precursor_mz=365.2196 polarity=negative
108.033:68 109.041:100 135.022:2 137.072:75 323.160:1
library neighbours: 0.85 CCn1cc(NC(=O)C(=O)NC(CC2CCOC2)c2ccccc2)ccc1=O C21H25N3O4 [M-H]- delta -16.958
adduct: [M+HCOO]-
formula: C17H28N4O2
precursor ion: C18H29N4O4-
fragments: 137.072 C7H9N2O-, 109.041 C5H5N2O-, 108.033 C5H4N2O-
groups: secondary amine; urea; pyridine; piperidine
smiles: CCOc1ncccc1NC(=O)NC1CC(C)(C)NC(C)(C)C1
instrument: Bruker timsTOF Pro 2
collision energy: 40 eV
ccs: 268.0
